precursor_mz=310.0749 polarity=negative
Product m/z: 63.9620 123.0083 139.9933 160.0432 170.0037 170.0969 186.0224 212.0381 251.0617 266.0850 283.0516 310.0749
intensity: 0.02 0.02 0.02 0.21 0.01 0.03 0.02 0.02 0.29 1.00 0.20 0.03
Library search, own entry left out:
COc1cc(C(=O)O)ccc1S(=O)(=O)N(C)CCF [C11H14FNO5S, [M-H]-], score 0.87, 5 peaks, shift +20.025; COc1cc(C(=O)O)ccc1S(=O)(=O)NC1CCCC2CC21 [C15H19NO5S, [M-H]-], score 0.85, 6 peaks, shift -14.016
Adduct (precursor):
[M-H]-
So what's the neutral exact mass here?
311.0827
Formulas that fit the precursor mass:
C9H15ClF5N3O (-0.7 ppm), C15H10FN5O2 (+1.0 ppm), C17H14ClN3O (-1.2 ppm), C14H17NO5S (-1.8 ppm), C9H17F4NO4S (+2.4 ppm); 23 CHNOPSFCl formulas within 5 ppm
What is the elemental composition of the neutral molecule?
C14H17NO5S
Which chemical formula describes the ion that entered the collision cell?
C14H16NO5S-
Major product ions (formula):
266.0850 C13H16NO3S-; 251.0617 C12H13NO3S-; 160.0432 C6H10NO2S-
Compound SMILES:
COc1cc(C(=O)O)ccc1S(=O)(=O)NC1CC=CCC1
Which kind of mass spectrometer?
Orbitrap ID-X
Collision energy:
30% (normalized)
